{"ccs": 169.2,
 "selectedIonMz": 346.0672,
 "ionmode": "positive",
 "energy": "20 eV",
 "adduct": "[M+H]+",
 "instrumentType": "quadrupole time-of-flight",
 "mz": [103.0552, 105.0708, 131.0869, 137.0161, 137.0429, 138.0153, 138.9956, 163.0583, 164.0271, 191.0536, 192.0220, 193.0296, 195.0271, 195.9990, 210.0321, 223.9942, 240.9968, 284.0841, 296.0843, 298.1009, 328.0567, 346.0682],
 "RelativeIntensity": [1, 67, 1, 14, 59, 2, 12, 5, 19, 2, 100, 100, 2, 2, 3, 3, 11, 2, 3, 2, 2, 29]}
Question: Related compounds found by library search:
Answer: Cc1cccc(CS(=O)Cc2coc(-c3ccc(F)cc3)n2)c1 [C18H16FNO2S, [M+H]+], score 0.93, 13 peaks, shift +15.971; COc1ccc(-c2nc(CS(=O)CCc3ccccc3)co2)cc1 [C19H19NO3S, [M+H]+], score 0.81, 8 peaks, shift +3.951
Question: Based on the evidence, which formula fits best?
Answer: C18H16ClNO2S
Question: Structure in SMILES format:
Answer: Cc1cccc(CS(=O)Cc2coc(-c3ccccc3Cl)n2)c1
